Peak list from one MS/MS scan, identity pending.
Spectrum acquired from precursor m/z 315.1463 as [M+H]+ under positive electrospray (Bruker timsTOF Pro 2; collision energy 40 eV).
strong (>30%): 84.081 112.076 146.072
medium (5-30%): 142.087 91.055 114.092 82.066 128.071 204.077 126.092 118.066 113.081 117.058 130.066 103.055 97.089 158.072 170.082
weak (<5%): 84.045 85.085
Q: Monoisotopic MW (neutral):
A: 314.1379
Q: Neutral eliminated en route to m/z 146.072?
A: C8H11NO3
Q: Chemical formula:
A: C16H18N4O3
Q: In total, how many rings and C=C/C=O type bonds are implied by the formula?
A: 10
Q: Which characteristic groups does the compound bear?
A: carboxylic acid; amide; benzene ring; piperidine
Q: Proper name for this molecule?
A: (2R)-1-[2-(4-phenyl-1H-1,2,3-triazol-1-yl)acetyl]piperidine-2-carboxylic acid
Q: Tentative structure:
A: O=C(O)C1CCCCN1C(=O)Cn1cc(-c2ccccc2)nn1
